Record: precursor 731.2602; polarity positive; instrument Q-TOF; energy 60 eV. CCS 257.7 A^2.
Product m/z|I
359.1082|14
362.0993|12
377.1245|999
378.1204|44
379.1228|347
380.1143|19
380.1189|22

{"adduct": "[2M+Na]+", "formula": "C17H23ClN2O4", "rdbe": "7"}
